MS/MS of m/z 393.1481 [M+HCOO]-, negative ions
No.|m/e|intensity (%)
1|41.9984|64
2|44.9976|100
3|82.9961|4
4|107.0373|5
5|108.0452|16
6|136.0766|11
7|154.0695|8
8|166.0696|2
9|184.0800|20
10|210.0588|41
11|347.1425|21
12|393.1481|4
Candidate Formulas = C11H21FN8O2S (+1.9 ppm), C18H24N2O3S (-2.5 ppm), C12H23F3N2O6 (-2.7 ppm); 36 CHNOPSFCl formulas within 5 ppm
Formula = C18H24N2O3S
Precursor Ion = C19H25N2O5S-
Diagnostic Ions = 41.9984 = cyanate
Smiles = CCOc1ccccc1NC(=O)NCCC(CCO)c1cccs1
Instrument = Orbitrap ID-X, MSn scans merged into one pseudo-MS2
Collision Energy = merged NCE 15/20/40/60
